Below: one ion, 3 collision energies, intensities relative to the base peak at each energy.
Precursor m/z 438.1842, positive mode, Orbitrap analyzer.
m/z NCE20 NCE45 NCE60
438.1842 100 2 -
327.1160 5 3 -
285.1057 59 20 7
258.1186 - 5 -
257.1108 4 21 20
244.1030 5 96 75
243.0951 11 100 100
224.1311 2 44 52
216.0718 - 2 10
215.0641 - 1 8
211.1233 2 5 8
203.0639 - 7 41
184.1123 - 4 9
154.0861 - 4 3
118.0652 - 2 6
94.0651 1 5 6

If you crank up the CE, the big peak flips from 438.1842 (C24H28N3O3S+) to 243.0951 (C14H15N2S+).
1. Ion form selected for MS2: [M+H]+
2. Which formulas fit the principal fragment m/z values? 285.1057 C16H17N2OS+; 257.1108 C15H17N2S+; 244.1030 C14H16N2S+; 243.0951 C14H15N2S+; 203.0639 C11H11N2S+
3. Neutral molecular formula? C24H27N3O3S
4. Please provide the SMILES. COc1ccc(OC)c(NC(=O)CSC2=NC3(CCCC3)N=C2c2ccc(C)cc2)c1
